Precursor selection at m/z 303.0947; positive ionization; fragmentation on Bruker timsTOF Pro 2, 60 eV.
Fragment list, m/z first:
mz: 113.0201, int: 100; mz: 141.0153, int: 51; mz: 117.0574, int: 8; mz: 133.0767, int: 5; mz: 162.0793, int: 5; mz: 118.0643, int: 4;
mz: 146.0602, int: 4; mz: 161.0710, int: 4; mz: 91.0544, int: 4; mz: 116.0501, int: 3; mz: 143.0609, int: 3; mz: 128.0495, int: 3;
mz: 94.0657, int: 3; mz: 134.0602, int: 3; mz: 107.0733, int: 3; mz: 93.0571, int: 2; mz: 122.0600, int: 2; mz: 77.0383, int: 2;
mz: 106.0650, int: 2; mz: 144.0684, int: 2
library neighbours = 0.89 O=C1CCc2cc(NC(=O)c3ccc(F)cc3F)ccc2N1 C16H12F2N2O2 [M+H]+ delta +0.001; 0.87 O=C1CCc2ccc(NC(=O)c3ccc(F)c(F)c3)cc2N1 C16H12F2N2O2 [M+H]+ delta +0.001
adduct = [M+H]+
candidate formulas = C16H12F2N2O2 (+2.4 ppm), C11H18F3O4P (-6.8 ppm), C10H17ClF2N2O4 (+9.7 ppm); 52 CHNOPSFCl formulas within 10 ppm
formula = C16H12F2N2O2
name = 3,5-difluoro-N-(2-oxo-1,2,3,4-tetrahydroquinolin-6-yl)benzamide
smiles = c1c(F)cc(C(=O)Nc2ccc3c(c2)CCC(=O)N3)cc1F
